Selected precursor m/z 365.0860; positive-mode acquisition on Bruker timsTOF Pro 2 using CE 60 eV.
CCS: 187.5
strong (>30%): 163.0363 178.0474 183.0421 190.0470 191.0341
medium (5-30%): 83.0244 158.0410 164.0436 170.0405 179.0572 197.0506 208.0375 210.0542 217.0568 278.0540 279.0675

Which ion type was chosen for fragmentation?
[M+H]+
Exact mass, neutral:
364.0783
Identify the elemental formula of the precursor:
C16H12F3N4O3+
Note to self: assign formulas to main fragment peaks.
279.0675 C15H8FN4O+
What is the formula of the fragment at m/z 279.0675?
C15H8FN4O+
Proposed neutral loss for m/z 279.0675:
CH4F2O2
Neutral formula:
C16H11F3N4O3
Sum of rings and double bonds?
12
Structural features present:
benzene ring, pyrimidine, trifluoromethyl
What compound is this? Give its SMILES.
Cn1c(=O)[nH]c(=O)c2nc(C=Cc3cccc(C(F)(F)F)c3)c(O)nc21
